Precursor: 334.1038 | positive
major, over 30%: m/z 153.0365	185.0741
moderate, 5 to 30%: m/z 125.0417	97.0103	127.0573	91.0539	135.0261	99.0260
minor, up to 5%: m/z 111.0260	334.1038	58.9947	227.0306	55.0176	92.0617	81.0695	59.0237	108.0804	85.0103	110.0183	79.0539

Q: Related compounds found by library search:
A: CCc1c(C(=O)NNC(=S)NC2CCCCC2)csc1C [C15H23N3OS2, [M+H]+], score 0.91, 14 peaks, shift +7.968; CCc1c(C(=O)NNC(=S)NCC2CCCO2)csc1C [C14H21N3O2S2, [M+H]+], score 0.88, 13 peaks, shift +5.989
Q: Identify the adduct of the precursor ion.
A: [M+H]+
Q: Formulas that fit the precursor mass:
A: C21H13F2NO (0.0 ppm), C8H21ClN5O5P (-1.1 ppm), C16H19N3OS2 (-1.3 ppm), C13H17F2N3O3S (+2.0 ppm), C11H19F3NO5P (+3.7 ppm); 35 CHNOPSFCl formulas within 5 ppm
Q: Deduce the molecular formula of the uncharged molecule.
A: C16H19N3OS2
Q: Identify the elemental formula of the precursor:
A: C16H20N3OS2+
Q: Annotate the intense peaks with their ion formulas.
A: 185.0741 C8H13N2OS+, 153.0365 C8H9OS+, 135.0261 C8H7S+, 127.0573 C7H11S+, 125.0417 C7H9S+, 99.0260 C5H7S+, 97.0103 C5H5S+, 91.0539 C7H7+
Q: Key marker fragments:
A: 91.0539 = benzyl/tropylium
Q: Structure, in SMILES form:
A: N(Cc1ccccc1)C(=S)NNC(=O)c1csc(C)c1CC
Q: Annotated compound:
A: N-benzyl-2-[(4-ethyl-5-methyl-3-thienyl)carbonyl]hydrazinecarbothioamide
Q: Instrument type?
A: Orbitrap ID-X
Q: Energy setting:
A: merged NCE 15/20/60
